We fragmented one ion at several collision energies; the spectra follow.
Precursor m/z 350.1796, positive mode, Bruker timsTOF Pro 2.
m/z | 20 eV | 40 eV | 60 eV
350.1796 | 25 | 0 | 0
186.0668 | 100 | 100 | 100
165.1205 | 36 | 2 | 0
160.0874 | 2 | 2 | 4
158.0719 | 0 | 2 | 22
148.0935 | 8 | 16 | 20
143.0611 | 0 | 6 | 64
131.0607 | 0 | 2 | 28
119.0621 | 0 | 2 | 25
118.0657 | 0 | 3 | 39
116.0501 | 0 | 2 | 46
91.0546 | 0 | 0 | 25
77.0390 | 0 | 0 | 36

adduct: [M+H]+
fragments: 186.0668 C10H8N3O+, 165.1205 C7H15F2N2+, 158.0719 C6H9FN3O+, 148.0935 C7H12F2N+, 143.0611 C6H8FN2O+, 77.0390 C6H5+
formula: C17H21F2N5O
smiles: O=C(Nc1ccn(-c2ccccc2)n1)NC1CCN(CC(F)F)CC1
name: 1-[1-(2,2-difluoroethyl)piperidin-4-yl]-3-(1-phenyl-1H-pyrazol-3-yl)urea
